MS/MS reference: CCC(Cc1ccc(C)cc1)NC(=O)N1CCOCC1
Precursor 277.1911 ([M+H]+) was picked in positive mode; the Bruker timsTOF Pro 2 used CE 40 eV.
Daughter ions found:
70.029 ... 3.4; 70.066 ... 4.6; 77.039 ... 5.0; 79.055 ... 5.9; 88.076 ... 27.0; 103.055 ... 4.9; 105.070 ... 100.0; 114.056 ... 4.6
CCS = 165.0
